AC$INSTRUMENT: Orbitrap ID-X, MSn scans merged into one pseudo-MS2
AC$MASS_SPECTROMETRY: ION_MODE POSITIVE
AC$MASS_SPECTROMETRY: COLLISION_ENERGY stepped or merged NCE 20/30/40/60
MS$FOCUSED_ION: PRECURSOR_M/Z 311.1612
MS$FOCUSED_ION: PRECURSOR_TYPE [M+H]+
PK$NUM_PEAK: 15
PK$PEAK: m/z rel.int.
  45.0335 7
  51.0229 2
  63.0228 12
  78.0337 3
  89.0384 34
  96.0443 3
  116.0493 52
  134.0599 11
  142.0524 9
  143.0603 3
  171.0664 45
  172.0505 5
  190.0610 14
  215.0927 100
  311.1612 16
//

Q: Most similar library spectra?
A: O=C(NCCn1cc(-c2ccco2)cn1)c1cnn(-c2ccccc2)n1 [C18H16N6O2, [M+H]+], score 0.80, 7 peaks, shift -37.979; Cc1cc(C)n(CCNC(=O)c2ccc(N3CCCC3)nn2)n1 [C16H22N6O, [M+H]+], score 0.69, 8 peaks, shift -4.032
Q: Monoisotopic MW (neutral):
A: 310.1542
Q: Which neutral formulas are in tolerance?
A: C12H23FN2O6 (-0.3 ppm), C16H18N6O (-0.9 ppm), C21H20F2 (+2.0 ppm), C11H18F4N6 (+3.3 ppm); 16 CHNOPSFCl formulas within 5 ppm
Q: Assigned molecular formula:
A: C16H18N6O
Q: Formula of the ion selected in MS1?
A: C16H19N6O+
Q: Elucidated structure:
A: Cc1cc(C)n(CCNC(=O)c2cc(-c3ccccn3)n[nH]2)n1
